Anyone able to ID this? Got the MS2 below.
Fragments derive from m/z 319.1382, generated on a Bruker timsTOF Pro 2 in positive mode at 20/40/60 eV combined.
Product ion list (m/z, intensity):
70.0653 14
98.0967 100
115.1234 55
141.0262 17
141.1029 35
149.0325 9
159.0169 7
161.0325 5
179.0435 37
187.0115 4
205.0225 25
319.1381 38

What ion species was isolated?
[M+H]+
Deduce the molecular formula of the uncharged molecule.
C13H17F3N4O2
Give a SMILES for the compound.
CN1CCCC(NC(=O)Nc2cc(C(F)(F)F)c[nH]c2=O)C1
